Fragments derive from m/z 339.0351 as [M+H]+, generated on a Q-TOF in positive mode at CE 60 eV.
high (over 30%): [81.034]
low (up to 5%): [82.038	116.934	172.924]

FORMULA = C14H15BrN2O3
SMILES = N1(Cc2ccco2)CCN(C(=O)c2coc(Br)c2)CC1
